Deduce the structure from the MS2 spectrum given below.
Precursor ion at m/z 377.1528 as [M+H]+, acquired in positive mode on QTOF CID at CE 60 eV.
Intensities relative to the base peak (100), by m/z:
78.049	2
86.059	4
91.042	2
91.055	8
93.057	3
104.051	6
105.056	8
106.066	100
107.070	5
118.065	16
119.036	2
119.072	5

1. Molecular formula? C19H24N2O4S
2. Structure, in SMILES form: Cc1ccc(S(=O)(=O)N(CCC(=O)NC(C)CO)c2ccccc2)cc1
3. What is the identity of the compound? N-(1-hydroxypropan-2-yl)-3-(N-phenyl-4-methylbenzenesulfonamido)propanamide
